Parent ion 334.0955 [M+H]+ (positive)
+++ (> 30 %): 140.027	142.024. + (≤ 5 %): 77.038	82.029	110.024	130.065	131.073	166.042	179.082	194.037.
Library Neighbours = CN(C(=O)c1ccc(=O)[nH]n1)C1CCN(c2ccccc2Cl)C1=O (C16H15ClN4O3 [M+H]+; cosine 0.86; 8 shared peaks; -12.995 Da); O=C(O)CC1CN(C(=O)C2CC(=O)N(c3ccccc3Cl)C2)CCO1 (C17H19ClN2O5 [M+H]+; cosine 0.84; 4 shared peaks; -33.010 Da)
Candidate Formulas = C16H16ClN3O3 (+0.6 ppm), C8H20ClN5O5S (+2.6 ppm), C16H19Cl2F2N (+5.9 ppm), C10H14F2N7O2P (-9.7 ppm); 71 CHNOPSFCl formulas within 10 ppm
Formula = C16H16ClN3O3
Fragments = 140.027 C7H7ClN+; 77.038 C6H5+
Diagnostic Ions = 77.038 = phenyl
Groups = amide, lactam, benzene ring, aryl chloride
Smiles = c1cccc(Cl)c1N1CCC(N(C)C(=O)c2cc(C)no2)C1=O
Name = N-[1-(2-chlorophenyl)-2-oxopyrrolidin-3-yl]-N,3-dimethyl-1,2-oxazole-5-carboxamide
Instrument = Bruker timsTOF Pro 2
Collision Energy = 40 eV
Ccs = 173.9
